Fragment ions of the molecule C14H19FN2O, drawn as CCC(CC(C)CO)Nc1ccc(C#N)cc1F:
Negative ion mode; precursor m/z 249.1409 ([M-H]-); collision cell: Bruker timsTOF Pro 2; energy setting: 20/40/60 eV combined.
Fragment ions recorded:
{"peakList": [[88.0195, 25, "C6H2N-"], [100.0191, 26, "C7H2N-"], [115.0306, 165, "C7H3N2-"], [132.0331, 43], [135.0366, 999, "C7H4FN2-"], [229.1352, 124, "C14H17N2O-"], [249.1410, 209, "C14H18FN2O-"]]}
Ion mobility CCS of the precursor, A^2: 158.3
